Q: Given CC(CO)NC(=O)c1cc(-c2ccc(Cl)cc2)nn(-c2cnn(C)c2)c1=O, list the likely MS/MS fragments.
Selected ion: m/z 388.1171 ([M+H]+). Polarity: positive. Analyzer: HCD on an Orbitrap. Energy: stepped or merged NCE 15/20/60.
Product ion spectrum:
<42.034, 3> [C2H4N+]; <58.065, 100> [C3H8N+]; <68.037, 3> [C3H4N2+]; <120.056, 14>; <133.051, 10>; <174.011, 2>; <189.021, 3> [C10H6ClN2+]; <190.006, 5> [C10H5ClNO+]; <217.017, 7> [C11H6ClN2O+]; <244.028, 2> [C12H7ClN3O+]; <269.060, 2> [C14H10ClN4+]; <285.055, 7> [C14H10ClN4O+]; <312.066, 4> [C15H11ClN5O+]; <331.060, 4>; <370.108, 23> [C18H17ClN5O2+]; <388.118, 6> [C18H19ClN5O3+]
